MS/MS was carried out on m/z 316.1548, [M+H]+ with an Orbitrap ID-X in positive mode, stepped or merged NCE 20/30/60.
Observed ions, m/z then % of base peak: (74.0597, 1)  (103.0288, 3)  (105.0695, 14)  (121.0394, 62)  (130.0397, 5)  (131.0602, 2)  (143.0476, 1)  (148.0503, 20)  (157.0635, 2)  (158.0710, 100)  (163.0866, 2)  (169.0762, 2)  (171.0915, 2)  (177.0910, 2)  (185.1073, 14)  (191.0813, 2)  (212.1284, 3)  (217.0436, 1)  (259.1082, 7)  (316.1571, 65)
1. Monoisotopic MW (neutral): 315.1484
2. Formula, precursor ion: C19H18N5+
3. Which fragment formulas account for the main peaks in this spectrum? 185.1073 C12H13N2+; 158.0710 C9H8N3+; 130.0397 C7H4N3+
4. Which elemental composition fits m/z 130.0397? C7H4N3+
5. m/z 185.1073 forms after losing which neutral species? C7H5N3
6. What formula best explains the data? C19H17N5
7. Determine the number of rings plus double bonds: 14
8. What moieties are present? aniline nitrogen, nitrile, benzene ring, pyridine, imidazole
9. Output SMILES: n1ccc(C#N)cc1N1CC(n2c(C3CC3)nc3ccccc32)C1
